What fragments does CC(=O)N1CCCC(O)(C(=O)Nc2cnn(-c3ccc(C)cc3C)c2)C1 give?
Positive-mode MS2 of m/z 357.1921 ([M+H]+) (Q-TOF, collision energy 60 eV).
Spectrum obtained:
MAJOR [above 30% of base peak]: m/z 144.077, 100.076 [C5H10NO+], 110.060 [C6H8NO+], 132.081, 171.088, 199.076, 146.084, 117.058, 159.092 [C10H11N2+]
MODERATE [5-30%]: m/z 82.066 [C5H8N+], 105.070 [C8H9+], 156.069 [C10H8N2+], 214.098 [C12H12N3O+], 173.096, 172.063, 188.118 [C11H14N3+]
CCS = 192.2
